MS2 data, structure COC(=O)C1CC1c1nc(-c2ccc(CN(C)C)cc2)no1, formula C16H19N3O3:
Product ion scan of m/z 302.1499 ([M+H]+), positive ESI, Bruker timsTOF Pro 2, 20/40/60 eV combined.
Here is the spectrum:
abundant [>30%]: 132.0452,257.0931 [C14H13N2O3+]. less abundant [5-30%]: 77.0396 [C6H5+],302.1507 [C16H20N3O3+]. low abundance [<5%]: 78.0349,102.0471 [C8H6+],131.0612 [C8H7N2+].
